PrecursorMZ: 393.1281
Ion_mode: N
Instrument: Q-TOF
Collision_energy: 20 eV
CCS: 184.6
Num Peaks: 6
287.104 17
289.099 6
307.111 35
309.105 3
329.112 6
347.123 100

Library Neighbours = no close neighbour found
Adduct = [M+HCOO]-
Candidate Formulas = C15H19F3N2O4 (+0.6 ppm), C8H16F4N8O3 (+5.0 ppm), C10H22F2N4O5S (+5.7 ppm), C15H20ClF3N4 (-8.5 ppm); 85 CHNOPSFCl formulas within 10 ppm
Formula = C15H19F3N2O4
Precursor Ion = C16H20F3N2O6-
Fragments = 347.123 C15H18F3N2O4-, 329.112 C15H16F3N2O3-, 309.105 C15H15F2N2O3-, 289.099 C15H14FN2O3-, 287.104 C15H15N2O4-
Smiles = c1(C(F)(F)F)coc(CC)c1C(=O)N1CC(O)C(CC(=O)NC)C1
